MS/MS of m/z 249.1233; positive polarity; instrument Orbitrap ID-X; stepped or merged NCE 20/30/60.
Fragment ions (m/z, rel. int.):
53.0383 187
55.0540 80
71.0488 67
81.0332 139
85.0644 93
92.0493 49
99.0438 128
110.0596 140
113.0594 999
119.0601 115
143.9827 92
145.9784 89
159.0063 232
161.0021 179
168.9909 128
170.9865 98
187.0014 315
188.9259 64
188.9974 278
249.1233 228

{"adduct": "[M+H-H2O]+", "neutral_mass": "266.1267", "precursor_ion": "C13H17N2O3+", "formula": "C13H18N2O4", "rdbe": "6", "smiles": "COCC(C)(CC(=O)O)NC(=O)c1cccc(C)n1"}
